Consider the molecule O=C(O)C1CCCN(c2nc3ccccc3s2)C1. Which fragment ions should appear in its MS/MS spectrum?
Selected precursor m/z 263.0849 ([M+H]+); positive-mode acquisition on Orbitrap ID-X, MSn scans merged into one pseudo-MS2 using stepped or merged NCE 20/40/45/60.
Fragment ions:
189.0479:100 217.0792:78 162.0371:57 149.0292:36 152.0163:34 109.0106:28 245.0739:23 263.0845:20 80.0493:20 124.0213:18 163.0323:15 67.0541:15 65.0385:13 108.0027:8 136.0215:8 92.0493:8 53.0385:7 150.0245:6 148.0214:6 135.0136:5
